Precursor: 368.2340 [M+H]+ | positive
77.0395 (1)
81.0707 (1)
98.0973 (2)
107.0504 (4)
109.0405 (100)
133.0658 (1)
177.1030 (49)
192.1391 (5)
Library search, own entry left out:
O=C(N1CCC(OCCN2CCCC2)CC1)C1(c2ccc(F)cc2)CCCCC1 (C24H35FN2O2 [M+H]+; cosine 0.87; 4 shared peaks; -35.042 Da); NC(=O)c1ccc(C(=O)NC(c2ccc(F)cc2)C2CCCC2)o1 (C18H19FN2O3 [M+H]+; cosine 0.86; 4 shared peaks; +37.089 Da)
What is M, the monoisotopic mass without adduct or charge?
367.2260
Write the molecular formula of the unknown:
C22H29N3O2
Peak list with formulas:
192.1391 C12H18NO+; 177.1030 C10H13N2O+; 109.0405 C5H5N2O+; 107.0504 C7H7O+
Identified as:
1-(1-cyclopentyl-5-methyl-1H-pyrazole-4-carbonyl)-4-(phenoxymethyl)piperidine
Output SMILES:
Cc1c(C(=O)N2CCC(COc3ccccc3)CC2)cnn1C1CCCC1
Which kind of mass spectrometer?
Bruker timsTOF Pro 2
Which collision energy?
40 eV
Collision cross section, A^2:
201.3
